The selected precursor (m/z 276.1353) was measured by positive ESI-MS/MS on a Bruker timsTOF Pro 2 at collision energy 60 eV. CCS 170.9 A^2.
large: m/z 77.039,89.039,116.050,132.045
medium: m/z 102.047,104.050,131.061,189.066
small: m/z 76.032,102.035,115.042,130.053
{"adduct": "[M+H]+", "fragments": "116.050 C8H6N+, 89.039 C7H5+, 77.039 C6H5+", "diagnostic_ions": "77.039 = phenyl", "formula": "C14H17N3O3", "rdbe": "8", "groups": "alcohol; tertiary amine; benzene ring; morpholine", "smiles": "c1ccc(CN2CCOCC2)cc1-c1noc(CO)n1", "name": "(3-{3-[(morpholin-4-yl)methyl]phenyl}-1,2,4-oxadiazol-5-yl)methanol"}
